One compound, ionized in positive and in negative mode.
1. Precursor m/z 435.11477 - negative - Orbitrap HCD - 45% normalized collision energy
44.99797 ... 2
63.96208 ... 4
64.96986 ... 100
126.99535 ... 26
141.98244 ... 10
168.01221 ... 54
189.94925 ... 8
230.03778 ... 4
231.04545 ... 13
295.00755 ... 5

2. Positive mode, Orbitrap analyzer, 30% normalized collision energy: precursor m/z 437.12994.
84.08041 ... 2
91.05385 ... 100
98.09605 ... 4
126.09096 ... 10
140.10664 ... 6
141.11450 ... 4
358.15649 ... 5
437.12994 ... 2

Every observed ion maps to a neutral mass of 436.1220 from 435.11477 as [M-H]-; 436.1227 from 437.12994 as [M+H]+.
Formula	C21H25ClN2O4S
Fragments	from the [M-H]- precursor, 189.94925 C6H3ClO3S-, 168.01221 C7H6NO2S-, 126.99535 C6H4ClO-, 64.96986 HO2S-, 63.96208 O2S-
Smiles	c1cc(S(=O)(=O)NCc2ccccc2)cc(Cl)c1OCC(=O)N1CCCCCC1
Name	4-[2-(1-azepanyl)-2-oxoethoxy]-N-benzyl-3-chlorobenzenesulfonamide
